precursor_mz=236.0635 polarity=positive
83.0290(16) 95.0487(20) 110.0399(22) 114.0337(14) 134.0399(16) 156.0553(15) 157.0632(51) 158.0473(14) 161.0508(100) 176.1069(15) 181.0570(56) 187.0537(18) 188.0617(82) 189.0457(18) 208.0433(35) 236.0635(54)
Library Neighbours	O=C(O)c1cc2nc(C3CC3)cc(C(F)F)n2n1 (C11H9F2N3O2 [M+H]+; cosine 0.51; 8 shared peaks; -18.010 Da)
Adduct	[M+H-H2O]+
Formula	C11H9F2N3O2
Groups	carboxylic acid; pyrazole; pyrimidine
Smiles	O=C(O)c1cnn2c(C(F)F)cc(C3CC3)nc12
Instrument	Orbitrap ID-X, MSn scans merged into one pseudo-MS2
Collision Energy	merged NCE 20/40/45/60
